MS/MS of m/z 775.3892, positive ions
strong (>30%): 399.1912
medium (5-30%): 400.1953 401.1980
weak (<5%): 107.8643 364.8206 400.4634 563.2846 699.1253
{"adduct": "[2M+Na]+", "formula": "C21H24N6O", "fragments": "399.1912 C21H24N6NaO+", "instrument": "Bruker timsTOF Pro 2", "collision_energy": "60 eV", "ccs": "275.9"}
